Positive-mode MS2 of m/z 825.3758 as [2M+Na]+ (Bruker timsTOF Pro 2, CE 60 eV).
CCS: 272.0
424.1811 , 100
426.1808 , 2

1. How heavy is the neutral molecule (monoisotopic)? 401.1926
2. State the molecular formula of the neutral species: C19H26F3N3O3
